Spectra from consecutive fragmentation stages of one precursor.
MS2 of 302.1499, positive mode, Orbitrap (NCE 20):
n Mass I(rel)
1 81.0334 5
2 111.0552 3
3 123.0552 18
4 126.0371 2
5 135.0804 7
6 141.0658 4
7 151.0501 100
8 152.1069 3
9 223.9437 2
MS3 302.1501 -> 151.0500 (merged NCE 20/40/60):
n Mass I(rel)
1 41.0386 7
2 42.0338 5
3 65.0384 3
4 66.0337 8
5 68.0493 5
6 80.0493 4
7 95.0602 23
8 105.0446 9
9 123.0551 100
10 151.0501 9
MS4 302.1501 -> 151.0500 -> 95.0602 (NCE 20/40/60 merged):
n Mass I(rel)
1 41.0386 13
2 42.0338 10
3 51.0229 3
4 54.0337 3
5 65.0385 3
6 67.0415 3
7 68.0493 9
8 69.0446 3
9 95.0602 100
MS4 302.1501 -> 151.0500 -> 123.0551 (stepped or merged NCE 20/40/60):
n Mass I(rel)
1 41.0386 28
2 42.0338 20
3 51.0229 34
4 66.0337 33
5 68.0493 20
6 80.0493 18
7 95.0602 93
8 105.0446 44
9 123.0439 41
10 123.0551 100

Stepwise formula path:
C16H20N3O3+ -(C9H13NO)-> C7H7N2O2+ -(C2O2)-> C5H7N2+
C16H20N3O3+ -(C9H13NO)-> C7H7N2O2+ -(CO)-> C6H7N2O+
Adduct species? [M+H]+. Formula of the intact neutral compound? C16H19N3O3. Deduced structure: COc1ccc(CCNC(=O)Cn2nc(C)ccc2=O)cc1.
